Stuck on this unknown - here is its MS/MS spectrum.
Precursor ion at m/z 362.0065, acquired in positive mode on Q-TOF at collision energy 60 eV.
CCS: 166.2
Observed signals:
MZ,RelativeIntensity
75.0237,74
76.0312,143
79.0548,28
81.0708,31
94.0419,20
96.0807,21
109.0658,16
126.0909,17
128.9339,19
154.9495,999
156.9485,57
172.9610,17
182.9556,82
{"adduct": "[M+H]+", "formula": "C13H16BrNO4S", "smiles": "O=C(O)CCC1CCCN1S(=O)(=O)c1cccc(Br)c1", "name": "3-[1-(3-bromobenzenesulfonyl)pyrrolidin-2-yl]propanoic acid"}
